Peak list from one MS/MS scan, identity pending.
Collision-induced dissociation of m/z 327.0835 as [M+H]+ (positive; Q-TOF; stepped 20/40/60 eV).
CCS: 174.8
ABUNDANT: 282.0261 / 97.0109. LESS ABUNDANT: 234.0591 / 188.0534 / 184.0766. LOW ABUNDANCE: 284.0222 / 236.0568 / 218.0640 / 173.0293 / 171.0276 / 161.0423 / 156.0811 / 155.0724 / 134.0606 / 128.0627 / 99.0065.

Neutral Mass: 326.0759
Fragments: 282.0261 C12H12NO3S2+, 188.0534 C11H10NS+, 97.0109 C5H5S+
Neutral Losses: C2H7N (dimethylamine or ethylamine) to 282.0261
Formula: C14H18N2O3S2
Groups: methoxy, aniline nitrogen, sulfonamide, benzene ring, thiophene
Name: 2-methoxy-N,N-dimethyl-4-{[(thiophen-2-yl)methyl]amino}benzene-1-sulfonamide
Smiles: COc1cc(NCc2cccs2)ccc1S(=O)(=O)N(C)C
